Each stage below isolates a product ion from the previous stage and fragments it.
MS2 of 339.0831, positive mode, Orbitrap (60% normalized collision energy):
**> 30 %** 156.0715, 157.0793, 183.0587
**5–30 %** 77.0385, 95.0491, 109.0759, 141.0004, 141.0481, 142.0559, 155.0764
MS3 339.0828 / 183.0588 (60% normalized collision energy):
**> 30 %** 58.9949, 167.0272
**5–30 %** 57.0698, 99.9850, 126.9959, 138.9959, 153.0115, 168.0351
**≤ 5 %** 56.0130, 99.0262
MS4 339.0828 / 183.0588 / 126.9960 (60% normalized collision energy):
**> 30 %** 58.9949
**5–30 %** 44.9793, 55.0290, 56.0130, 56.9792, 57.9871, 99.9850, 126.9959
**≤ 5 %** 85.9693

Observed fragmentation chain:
C15H19N2O3S2+, minus C7H8O2S gives C8H11N2OS+, minus C4H8 gives C4H3N2OS+
Note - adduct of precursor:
[M+H]+
Based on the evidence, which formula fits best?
C15H18N2O3S2
Can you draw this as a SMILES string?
CC(C)(C)c1csc(NC(=O)CS(=O)(=O)c2ccccc2)n1
